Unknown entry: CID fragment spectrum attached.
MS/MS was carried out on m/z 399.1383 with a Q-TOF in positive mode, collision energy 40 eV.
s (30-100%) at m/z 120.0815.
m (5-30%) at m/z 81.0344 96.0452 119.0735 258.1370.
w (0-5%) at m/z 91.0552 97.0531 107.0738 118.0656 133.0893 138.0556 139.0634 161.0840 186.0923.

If [M+H]+ is correct, the neutral compound is 399.1383 - 1.0073 = 398.1310 Da.
Mass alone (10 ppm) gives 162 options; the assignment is C21H22N2O4S, error +2.5 ppm, RDBE 12.
Interpretation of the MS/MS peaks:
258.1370 C15H18N2O2+, loss of C6H5O2S
139.0634 C7H9NO2+, loss of C14H14NO2S
120.0815 C8H10N+, loss of C13H13NO4S
119.0735 C8H9N+, loss of C13H14NO4S
96.0452 C5H6NO+, loss of C16H17NO3S
81.0344 C5H5O+, loss of C16H18N2O3S
Cleavage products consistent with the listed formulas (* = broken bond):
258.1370 *N(CCC(=O)NCc1ccco1)c1ccc(C)cc1
139.0634 *CC(=O)NCc1ccco1
120.0815 *CN(*)c1ccc(C)cc1
119.0735 *CN(*)c1ccc(C)cc1
ID: Cc1ccc(N(CCC(=O)NCc2ccco2)S(=O)(=O)c2ccccc2)cc1  FORMULA: C21H22N2O4S
